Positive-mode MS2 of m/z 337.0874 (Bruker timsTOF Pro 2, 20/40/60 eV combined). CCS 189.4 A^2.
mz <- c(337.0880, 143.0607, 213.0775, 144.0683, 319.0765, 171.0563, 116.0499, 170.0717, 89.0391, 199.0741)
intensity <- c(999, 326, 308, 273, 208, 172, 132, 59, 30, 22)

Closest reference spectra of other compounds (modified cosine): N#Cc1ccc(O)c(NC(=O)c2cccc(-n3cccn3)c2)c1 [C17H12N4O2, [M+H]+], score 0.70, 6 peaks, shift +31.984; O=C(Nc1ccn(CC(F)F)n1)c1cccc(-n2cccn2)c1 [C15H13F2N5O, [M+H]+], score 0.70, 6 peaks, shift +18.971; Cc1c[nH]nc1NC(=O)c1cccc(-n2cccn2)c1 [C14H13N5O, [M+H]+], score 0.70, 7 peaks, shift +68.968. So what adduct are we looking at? [M+H]+. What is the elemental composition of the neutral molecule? C16H12N6OS. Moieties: amide; benzene ring; thiophene; imidazole. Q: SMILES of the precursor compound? s1cccc1-c1nnc(NC(=O)c2cccc(-n3ccnc3)c2)[nH]1.
